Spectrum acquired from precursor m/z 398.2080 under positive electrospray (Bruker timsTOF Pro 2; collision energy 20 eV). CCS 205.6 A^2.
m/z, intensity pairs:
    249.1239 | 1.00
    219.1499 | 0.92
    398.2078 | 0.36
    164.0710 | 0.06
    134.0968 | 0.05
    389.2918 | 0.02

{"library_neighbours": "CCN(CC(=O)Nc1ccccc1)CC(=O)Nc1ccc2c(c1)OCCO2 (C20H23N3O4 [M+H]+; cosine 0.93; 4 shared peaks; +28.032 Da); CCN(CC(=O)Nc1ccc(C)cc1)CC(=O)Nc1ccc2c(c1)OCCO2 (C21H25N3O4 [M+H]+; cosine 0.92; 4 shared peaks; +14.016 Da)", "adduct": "[M+H]+", "neutral_mass": "397.2002", "formula": "C22H27N3O4", "precursor_ion": "C22H28N3O4+", "fragments": "249.1239 C13H17N2O3+, 219.1499 C13H19N2O+, 164.0710 C9H10NO2+, 134.0968 C9H12N+", "rdbe": "11", "groups": "amide; tertiary amine; benzene ring", "smiles": "CCc1ccc(NC(=O)CN(CC)CC(=O)Nc2ccc3c(c2)OCCO3)cc1"}
